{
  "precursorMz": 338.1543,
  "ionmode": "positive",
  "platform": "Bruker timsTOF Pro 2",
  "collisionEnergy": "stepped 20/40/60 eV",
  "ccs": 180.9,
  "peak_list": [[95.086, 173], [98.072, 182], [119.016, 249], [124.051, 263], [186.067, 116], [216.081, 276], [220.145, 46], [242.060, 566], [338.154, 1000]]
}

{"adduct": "[M+H]+", "neutral_mass": "337.1460", "precursor_ion": "C16H24N3O3S+", "fragments": "242.060 C9H12N3O3S+, 124.051 C5H6N3O+, 119.016 C4H7O2S+, 98.072 C4H8N3+, 95.086 C7H11+", "formula": "C16H23N3O3S", "rdbe": "7", "groups": "amide, pyrazole", "smiles": "n1(C2CCS(=O)(=O)C2)nc(C)cc1NC(=O)CC1=CCCCC1"}
